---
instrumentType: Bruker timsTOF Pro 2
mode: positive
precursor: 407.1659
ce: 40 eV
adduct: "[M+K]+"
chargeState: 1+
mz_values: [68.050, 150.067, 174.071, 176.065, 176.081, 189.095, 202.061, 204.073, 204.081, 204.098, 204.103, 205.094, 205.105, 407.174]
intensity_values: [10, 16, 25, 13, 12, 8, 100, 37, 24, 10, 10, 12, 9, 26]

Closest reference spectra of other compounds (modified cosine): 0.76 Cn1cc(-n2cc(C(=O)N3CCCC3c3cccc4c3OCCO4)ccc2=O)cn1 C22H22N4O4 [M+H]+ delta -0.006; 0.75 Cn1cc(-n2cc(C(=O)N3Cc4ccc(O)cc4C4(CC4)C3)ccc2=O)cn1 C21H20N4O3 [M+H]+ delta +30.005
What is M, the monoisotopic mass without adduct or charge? 368.2012
Formulas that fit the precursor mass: C15H33ClN4O2S (+4.0 ppm), C21H25FN4O (+4.1 ppm), C20H29FO5 (+7.7 ppm), C17H28N4O5 (-8.8 ppm), C13H24F4N8 (-8.9 ppm); 47 CHNOPSFCl formulas within 10 ppm
What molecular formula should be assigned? C21H25FN4O
Assign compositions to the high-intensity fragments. 204.103 C10H17KN2+; 202.061 C10H13KNO+; 150.067 C7H13KN+; 68.050 C4H6N+
Compound: N-{[3-fluoro-4-(1H-imidazol-1-yl)phenyl]methyl}-2-azaspiro[5.5]undec-8-ene-2-carboxamide
Top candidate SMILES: O=C(NCc1ccc(-n2ccnc2)c(F)c1)N1CCCC2(CC=CCC2)C1
